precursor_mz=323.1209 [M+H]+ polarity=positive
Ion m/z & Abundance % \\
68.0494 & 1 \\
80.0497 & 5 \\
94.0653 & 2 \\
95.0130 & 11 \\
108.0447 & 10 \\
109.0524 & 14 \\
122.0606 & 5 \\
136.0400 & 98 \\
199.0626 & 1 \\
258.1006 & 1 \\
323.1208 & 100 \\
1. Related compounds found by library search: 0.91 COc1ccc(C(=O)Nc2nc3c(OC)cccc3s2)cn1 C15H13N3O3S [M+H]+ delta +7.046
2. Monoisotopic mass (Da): 322.1129
3. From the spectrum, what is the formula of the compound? C16H16F2N2O3
4. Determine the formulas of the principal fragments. 109.0524 C6H7NO+, 108.0447 C6H6NO+, 80.0497 C5H6N+
5. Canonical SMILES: Cc1ccc(NC(=O)c2ccc(=O)n(C)c2)cc1OCC(F)F
6. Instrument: Bruker timsTOF Pro 2
7. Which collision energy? 20/40/60 eV combined
8. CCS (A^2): 170.6
